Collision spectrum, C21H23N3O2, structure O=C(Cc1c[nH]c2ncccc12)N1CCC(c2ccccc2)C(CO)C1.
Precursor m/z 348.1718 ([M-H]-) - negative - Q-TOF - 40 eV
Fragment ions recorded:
strong (>30%): 129.046 [C8H5N2-] 131.061 [C8H7N2-] 318.161 [C20H20N3O-]
medium (5-30%): 133.065 [C9H9O-] 157.040 [C9H5N2O-] 174.067 [C9H8N3O-] 348.173 [C21H22N3O2-]
weak (<5%): 147.055
CCS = 180.3
